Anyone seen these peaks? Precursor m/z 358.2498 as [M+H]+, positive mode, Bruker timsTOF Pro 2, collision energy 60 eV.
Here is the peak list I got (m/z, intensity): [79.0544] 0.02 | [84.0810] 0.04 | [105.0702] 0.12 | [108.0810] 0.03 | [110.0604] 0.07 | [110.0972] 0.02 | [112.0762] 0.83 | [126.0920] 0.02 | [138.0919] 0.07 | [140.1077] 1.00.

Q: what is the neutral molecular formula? C21H31N3O2
SMILES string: O=C(NCc1cccc(CN2CCCC2)c1)C1(N2CCOCC2)CCC1
